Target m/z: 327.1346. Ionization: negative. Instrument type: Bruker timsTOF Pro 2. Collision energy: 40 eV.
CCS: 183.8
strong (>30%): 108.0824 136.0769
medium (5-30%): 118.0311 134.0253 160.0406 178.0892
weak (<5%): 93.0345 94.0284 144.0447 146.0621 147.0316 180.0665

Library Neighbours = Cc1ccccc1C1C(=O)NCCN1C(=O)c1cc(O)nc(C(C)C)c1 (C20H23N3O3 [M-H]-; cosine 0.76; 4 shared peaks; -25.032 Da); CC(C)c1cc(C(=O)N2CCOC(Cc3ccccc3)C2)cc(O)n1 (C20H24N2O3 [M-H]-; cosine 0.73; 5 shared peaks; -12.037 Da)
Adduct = [M-H]-
Candidate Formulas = C18H20N2O4 (-1.3 ppm), C11H17FN8O3 (+3.4 ppm), C17H25ClO4 (-6.9 ppm); 52 CHNOPSFCl formulas within 10 ppm
Formula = C18H20N2O4
Smiles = c1(NC(=O)c2ccn(C(C)C)c(=O)c2)ccccc1OC1COC1
